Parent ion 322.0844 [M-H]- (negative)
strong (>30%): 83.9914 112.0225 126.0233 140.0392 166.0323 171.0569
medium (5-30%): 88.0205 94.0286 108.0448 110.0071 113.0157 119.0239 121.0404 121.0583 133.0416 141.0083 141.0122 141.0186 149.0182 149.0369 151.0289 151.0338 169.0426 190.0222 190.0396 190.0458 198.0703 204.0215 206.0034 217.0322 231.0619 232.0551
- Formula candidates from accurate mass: C12H16F3N3O2S (+0.4 ppm), C9H17F4N3O3S (-3.1 ppm), C8H20Cl2FN5O3 (-3.2 ppm), C10H21F3NO3PS (-4.7 ppm); 64 CHNOPSFCl formulas within 10 ppm
- Formula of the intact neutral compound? C12H16F3N3O2S
- Precursor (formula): C12H15F3N3O2S-
- Assigned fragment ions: 166.0323 C8H8NOS-, 112.0225 C5H6NS-, 83.9914 C3H2NS-
- Annotation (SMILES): C(F)(F)(F)CN1CCOCC1C(=O)NC(C)c1nccs1
- Instrument: Bruker timsTOF Pro 2
- Energy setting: 40 eV
- Collision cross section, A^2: 166.4
